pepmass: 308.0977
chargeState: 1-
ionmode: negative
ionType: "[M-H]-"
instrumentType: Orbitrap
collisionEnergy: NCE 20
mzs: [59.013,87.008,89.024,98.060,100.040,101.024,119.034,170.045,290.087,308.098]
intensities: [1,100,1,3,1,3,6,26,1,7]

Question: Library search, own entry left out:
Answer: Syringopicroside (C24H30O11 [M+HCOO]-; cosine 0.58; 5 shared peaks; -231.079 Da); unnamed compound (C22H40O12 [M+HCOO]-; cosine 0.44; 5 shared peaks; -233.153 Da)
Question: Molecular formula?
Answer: C11H19NO9
Question: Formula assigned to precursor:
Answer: C11H18NO9-
Question: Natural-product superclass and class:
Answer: Carbohydrates > Aminosugars and aminoglycosides
Question: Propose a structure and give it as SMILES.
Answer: CC(=O)NC1C(O)CC(O)(C(=O)O)OC1C(O)C(O)CO
Question: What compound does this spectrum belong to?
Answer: N-acetylneuraminic acid
Question: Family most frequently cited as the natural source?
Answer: Hominidae
